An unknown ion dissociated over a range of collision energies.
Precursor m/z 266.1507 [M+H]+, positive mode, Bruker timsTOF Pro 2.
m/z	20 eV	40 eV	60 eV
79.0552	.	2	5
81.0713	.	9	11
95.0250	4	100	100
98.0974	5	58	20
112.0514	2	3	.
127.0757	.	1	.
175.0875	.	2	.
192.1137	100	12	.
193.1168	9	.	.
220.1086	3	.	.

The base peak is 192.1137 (C10H14N3O+) when the collision energy is low and 95.0250 (C4H3N2O+) when it is high.
Formula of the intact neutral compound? C13H19N3O3. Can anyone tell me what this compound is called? ethyl 1-(1H-pyrazole-3-amido)cyclohexane-1-carboxylate. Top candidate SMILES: CCOC(=O)C1(NC(=O)c2cc[nH]n2)CCCCC1.
